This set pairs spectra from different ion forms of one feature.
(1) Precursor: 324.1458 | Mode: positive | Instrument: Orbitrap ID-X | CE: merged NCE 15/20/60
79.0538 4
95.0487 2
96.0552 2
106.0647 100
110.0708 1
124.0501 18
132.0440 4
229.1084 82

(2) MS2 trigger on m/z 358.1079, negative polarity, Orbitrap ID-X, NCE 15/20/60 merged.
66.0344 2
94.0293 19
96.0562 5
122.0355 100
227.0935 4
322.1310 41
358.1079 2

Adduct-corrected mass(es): 323.1385 from 324.1458 as [M+H]+; 323.1385 from 358.1079 as [M+Cl]-.
Formula: C17H17N5O2
Fragments: from the [M+H]+ precursor, 229.1084 C12H13N4O+; 132.0440 C8H6NO+; 124.0501 C5H6N3O+; 106.0647 C7H8N+; 79.0538 C6H7+
Smiles: Cc1cn[nH]c1NC(=O)Nc1ccc(Cn2ccccc2=O)cc1
